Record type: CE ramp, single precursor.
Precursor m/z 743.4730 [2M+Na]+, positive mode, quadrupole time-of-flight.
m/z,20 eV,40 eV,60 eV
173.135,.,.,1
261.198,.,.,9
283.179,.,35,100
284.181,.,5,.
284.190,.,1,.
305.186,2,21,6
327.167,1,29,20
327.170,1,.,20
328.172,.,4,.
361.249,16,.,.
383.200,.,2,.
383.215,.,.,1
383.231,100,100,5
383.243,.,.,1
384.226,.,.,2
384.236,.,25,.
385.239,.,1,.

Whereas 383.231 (C21H32N2NaO3+) is the most intense fragment under gentle conditions, 283.179 (C16H24N2NaO+) prevails under harsh ones.
FORMULA: C21H32N2O3
SMILES: C1N(C(=O)Cc2cccc(C)c2)CC(C)C1(C)CNC(=O)OC(C)(C)C
